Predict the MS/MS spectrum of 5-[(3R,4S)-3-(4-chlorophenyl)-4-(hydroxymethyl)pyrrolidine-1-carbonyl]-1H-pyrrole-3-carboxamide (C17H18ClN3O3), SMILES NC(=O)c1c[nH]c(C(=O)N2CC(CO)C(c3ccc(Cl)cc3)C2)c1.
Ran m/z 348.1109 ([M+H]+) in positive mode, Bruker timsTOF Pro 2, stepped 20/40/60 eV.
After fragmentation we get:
94.029 (10)
115.055 (7)
116.062 (6)
120.009 (10)
125.016 (22)
129.071 (5)
130.077 (8)
137.035 (29)
141.071 (7)
142.078 (12)
151.032 (10)
165.047 (9)
177.047 (6)
194.074 (13)
212.085 (100)
348.112 (52)
Collision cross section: 190.4
